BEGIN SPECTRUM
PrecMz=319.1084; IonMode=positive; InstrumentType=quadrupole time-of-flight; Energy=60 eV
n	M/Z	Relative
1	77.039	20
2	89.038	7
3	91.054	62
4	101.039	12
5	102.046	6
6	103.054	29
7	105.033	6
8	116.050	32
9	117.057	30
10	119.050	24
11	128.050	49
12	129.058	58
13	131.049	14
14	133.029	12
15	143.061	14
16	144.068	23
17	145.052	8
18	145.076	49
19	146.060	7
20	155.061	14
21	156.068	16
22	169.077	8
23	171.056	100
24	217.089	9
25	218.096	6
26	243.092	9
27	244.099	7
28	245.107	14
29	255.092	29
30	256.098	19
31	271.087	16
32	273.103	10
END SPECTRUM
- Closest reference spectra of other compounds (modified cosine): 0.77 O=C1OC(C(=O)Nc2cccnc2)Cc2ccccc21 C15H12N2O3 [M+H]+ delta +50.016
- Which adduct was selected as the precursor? [M+H]+
- Candidate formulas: C14H17F3N2OS (-0.8 ppm), C10H23ClN2O5S (-1.6 ppm), C19H14N2O3 (+2.1 ppm), C13H25Cl2FOS (+7.6 ppm); 68 CHNOPSFCl formulas within 10 ppm
- Formula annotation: C19H14N2O3
- What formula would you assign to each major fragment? 171.056 C10H7N2O+; 145.076 C9H9N2+; 129.058 C9H7N+; 128.050 C9H6N+; 117.057 C8H7N+; 116.050 C8H6N+; 103.054 C8H7+; 91.054 C7H7+
- m/z 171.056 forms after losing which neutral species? C9H8O2
- Molecular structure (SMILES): O=C1OC(C(=O)Nc2cccc3ncccc23)Cc2ccccc21
